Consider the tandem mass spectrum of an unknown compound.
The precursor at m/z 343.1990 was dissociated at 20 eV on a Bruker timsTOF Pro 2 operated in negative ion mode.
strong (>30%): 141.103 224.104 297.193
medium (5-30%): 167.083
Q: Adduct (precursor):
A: [M+HCOO]-
Q: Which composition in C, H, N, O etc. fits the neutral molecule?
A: C14H26N4O3
Q: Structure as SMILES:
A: CCN(CC)C(=O)CNC(=O)NCC(=O)NC1CCCC1
